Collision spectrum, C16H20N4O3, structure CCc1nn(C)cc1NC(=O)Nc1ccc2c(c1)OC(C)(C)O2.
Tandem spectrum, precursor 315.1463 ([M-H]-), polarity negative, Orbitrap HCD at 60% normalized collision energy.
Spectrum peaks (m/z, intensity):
large [>30%]: m/z 78.034 106.029 123.032 149.048
medium [5-30%]: m/z 41.998 122.061 164.071
